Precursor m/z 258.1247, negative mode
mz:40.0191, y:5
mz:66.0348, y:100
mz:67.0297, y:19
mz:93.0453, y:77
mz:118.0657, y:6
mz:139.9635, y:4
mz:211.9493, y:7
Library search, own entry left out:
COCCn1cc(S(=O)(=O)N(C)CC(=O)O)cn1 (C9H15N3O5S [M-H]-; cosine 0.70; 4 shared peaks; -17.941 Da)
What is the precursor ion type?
[M-H]-
What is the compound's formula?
C14H17N3O2
Lost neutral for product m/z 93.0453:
C9H11NO2
Rings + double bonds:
8
Best-matching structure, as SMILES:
CN(CCn1cccn1)C(C(=O)O)c1ccccc1
MS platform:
Orbitrap ID-X, MSn scans merged into one pseudo-MS2
Collision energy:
merged NCE 15/20/40/60
